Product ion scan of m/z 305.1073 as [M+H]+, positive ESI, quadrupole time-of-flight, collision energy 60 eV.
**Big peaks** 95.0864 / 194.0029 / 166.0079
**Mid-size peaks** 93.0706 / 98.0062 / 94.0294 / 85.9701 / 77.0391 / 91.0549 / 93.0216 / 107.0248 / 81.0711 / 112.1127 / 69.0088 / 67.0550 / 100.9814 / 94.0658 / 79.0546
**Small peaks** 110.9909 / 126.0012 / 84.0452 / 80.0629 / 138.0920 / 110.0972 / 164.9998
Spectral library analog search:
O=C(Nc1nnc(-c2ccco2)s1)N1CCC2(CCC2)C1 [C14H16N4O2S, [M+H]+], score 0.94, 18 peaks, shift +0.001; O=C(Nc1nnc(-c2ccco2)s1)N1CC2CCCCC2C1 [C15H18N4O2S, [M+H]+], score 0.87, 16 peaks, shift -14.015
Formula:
C14H16N4O2S
Annotate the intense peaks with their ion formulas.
194.0029 C7H4N3O2S+, 166.0079 C6H4N3OS+, 95.0864 C7H11+
Which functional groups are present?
urea, pyrrolidine, furan
Give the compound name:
N-[5-(furan-2-yl)-1,3,4-thiadiazol-2-yl]-octahydrocyclopenta[c]pyrrole-2-carboxamide
What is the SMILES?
O=C(Nc1nnc(-c2ccco2)s1)N1CC2CCCC2C1
